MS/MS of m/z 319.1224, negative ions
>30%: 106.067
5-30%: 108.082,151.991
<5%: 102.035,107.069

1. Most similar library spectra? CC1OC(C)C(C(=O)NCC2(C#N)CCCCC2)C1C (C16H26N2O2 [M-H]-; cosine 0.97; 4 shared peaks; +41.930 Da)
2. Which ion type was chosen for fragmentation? [M-H]-
3. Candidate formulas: C13H22FN2O4P (-1.4 ppm), C17H21ClN2O2 (+1.6 ppm), C18H24OS2 (+8.8 ppm); 48 CHNOPSFCl formulas within 10 ppm
4. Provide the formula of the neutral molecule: C17H21ClN2O2
5. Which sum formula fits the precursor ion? C17H20ClN2O2-
6. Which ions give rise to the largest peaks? 151.991 C7H3ClNO-, 108.082 C7H10N-, 106.067 C7H8N-, 102.035 C7H4N-
7. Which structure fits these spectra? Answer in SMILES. CCOc1ccc(CNC(=O)C2(C#N)CCCCC2)cc1Cl
8. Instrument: Bruker timsTOF Pro 2
9. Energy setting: 60 eV
10. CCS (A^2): 183.9
